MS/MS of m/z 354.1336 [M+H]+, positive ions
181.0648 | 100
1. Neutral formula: C20H19NO5
2. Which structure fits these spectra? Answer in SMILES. NC(CC1c2ccccc2Oc2ccccc21)(C(=O)O)C1CC1C(=O)O
3. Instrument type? Orbitrap ID-X
4. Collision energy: 60% (normalized)
